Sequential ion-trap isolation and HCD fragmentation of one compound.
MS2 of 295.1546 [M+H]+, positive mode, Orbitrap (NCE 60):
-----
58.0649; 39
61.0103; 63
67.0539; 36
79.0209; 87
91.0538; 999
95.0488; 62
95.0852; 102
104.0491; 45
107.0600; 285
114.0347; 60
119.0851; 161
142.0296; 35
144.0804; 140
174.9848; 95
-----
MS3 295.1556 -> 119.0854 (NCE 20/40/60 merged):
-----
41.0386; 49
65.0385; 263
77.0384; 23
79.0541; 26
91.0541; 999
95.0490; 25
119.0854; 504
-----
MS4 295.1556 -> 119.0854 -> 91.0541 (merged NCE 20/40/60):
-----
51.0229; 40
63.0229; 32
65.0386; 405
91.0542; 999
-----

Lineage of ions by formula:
C17H19N4O+ -(C8H8N4O)-> C9H11+ -(C2H4)-> C7H7+
Determine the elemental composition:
C17H18N4O
Enter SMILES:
CC(c1cnccn1)c1nc(C(C)(C)c2ccccc2)no1
